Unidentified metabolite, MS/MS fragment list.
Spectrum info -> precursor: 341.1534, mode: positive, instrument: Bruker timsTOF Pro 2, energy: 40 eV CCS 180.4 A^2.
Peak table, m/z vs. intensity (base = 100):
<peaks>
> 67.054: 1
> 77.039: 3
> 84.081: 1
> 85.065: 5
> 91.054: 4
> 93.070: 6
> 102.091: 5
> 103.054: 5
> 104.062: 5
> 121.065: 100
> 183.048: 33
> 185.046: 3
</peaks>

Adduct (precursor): [M+H]+
Identify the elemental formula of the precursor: C16H25N2O4S+
For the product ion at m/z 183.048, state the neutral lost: C7H14N2O2
Assigned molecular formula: C16H24N2O4S
Substructure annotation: urea, benzene ring
Propose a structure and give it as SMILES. CC(c1ccc(S(C)(=O)=O)cc1)N(C)C(=O)NCC1CCCO1
What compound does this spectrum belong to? 1-[1-(4-methanesulfonylphenyl)ethyl]-1-methyl-3-[(oxolan-2-yl)methyl]urea
